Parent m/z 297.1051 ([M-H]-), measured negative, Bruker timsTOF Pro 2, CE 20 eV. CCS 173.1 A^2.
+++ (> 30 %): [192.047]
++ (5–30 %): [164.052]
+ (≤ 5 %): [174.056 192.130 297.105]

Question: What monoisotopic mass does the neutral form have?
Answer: 298.1118
Question: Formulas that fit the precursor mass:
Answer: C17H15FN2O2 (+2.1 ppm), C7H13F3N8O2 (+3.4 ppm), C14H19ClF4 (+4.1 ppm), C9H19FN4O4S (+4.3 ppm); 35 CHNOPSFCl formulas within 10 ppm
Question: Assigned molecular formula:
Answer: C17H15FN2O2
Question: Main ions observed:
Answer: 192.047 C10H7FNO2-; 164.052 C9H7FNO-
Question: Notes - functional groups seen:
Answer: amide; lactam; benzene ring; aryl fluoride
Question: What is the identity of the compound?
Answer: N-(4-fluorophenyl)-5-oxo-1-phenylpyrrolidine-3-carboxamide
Question: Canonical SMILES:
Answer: O=C(Nc1ccc(F)cc1)C1CC(=O)N(c2ccccc2)C1
